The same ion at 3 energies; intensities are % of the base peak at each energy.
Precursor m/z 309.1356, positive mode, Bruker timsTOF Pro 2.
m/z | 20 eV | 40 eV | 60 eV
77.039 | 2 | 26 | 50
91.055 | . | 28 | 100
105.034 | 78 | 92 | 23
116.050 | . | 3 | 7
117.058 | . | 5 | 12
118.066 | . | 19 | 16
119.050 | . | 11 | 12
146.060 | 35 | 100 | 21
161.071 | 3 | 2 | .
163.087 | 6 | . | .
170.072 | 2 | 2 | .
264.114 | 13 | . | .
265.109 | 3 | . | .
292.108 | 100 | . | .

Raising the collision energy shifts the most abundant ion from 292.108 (C17H14N3O2+) to 91.055 (C7H7+).
Which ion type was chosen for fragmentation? [M+H]+. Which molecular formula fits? C17H16N4O2. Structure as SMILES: c1(C)cccc(C(N)=O)c1NCc1noc(-c2ccccc2)n1.
